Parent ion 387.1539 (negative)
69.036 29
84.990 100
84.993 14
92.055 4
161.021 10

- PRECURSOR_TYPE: [M-H]-
- Determine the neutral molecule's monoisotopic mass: 388.1610
- Which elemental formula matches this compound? C18H23F3N2O4
- Which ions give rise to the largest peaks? 84.990 CF3O-, 69.036 C4H5O-
- Present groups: urea; benzene ring; morpholine; trifluoromethyl
- Proposed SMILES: CC(NC(=O)N1CCOC2(CCOCC2)C1)c1ccc(OC(F)(F)F)cc1
- Which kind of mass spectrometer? Bruker timsTOF Pro 2
- Which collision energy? 60 eV
- CCS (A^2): 191.1
